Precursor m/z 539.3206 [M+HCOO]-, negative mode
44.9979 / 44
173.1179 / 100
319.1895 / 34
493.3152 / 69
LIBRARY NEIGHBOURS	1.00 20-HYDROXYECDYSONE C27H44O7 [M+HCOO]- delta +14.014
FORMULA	C28H46O7
FRAGMENTS	493.3152 C28H45O7-; 319.1895 C19H27O4-; 173.1179 C9H17O3-
INSTRUMENT	Orbitrap ID-X
COLLISION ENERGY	NCE 30
